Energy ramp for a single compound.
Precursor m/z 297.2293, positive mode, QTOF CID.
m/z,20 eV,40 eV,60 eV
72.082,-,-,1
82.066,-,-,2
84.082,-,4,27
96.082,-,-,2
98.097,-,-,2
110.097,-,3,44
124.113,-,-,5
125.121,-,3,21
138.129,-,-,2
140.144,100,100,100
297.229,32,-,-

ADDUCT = [M+H]+
FRAGMENTS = 140.144 C9H18N+, 125.121 C8H15N+, 110.097 C7H12N+, 84.082 C5H10N+
FORMULA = C15H28N4O2
SMILES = CNC(=O)NC1CN(C(=O)C(C(C)C)N2CCCCC2)C1
